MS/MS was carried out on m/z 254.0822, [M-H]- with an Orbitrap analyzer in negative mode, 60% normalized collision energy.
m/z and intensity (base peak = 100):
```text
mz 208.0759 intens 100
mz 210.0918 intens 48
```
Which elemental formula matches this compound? C15H13NO3. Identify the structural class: Carbonyl compounds. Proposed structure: n12c(C(=O)c3ccccc3)ccc1C(C(=O)O)CC2. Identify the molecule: Ketorolac.
